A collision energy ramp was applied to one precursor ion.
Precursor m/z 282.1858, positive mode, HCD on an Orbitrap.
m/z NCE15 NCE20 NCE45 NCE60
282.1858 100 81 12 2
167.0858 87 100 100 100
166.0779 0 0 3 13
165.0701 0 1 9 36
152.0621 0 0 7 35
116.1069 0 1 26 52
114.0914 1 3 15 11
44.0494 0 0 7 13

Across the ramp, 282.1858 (C19H24NO+) is the base peak at the low end and 167.0858 (C13H11+) at the high end.
adduct: [M+H]+
fragments: 167.0858 C13H11+; 166.0779 C13H10+; 165.0701 C13H9+; 116.1069 C6H14NO+; 114.0914 C6H12NO+; 44.0494 C2H6N+
formula: C19H23NO
class: Benzene and substituted derivatives / Diphenylmethanes
smiles: CN1CCC(OC(c2ccccc2)c2ccccc2)CC1
name: diphenylpyraline
